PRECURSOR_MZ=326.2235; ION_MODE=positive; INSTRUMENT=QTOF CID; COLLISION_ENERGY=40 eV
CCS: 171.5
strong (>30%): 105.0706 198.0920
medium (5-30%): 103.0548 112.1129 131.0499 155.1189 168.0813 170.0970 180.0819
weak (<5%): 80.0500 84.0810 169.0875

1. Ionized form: [M+H]+
2. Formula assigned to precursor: C20H28N3O+
3. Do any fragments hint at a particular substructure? 84.0810 = tetrahydropyridinium (piperidine type)
4. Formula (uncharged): C20H27N3O
5. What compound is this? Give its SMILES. CC(N)C1CCCN(C(=O)c2cccn2CCc2ccccc2)C1
